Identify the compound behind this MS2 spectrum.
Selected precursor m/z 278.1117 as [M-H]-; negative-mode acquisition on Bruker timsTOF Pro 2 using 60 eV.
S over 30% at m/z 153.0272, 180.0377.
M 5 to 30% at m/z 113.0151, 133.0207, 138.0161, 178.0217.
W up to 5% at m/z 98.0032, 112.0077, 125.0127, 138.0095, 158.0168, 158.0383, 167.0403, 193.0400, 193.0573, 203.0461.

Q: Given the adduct [M-H]-, what is the neutral mass? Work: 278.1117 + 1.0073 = 279.1190 Da.
Tolerance 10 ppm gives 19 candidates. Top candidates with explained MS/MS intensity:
C9H21N5OS2 +0.8 ppm, 89%
C9H13N9O2 -0.9 ppm, 91%
C14H15F2N3O +2.4 ppm, 97%
Selected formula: C14H15F2N3O (error +2.4 ppm, RDBE 8).
How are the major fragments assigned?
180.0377 C8H4F2N3-, loss of C6H10O
178.0217 C8H2F2N3-, loss of C6H12O
125.0127 C8HN2-, loss of C6H13F2NO
With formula C14H15F2N3O, the structure that explains the spectrum is OC1CCC(CNc2cnc3cc(F)c(F)cc3n2)C1.
No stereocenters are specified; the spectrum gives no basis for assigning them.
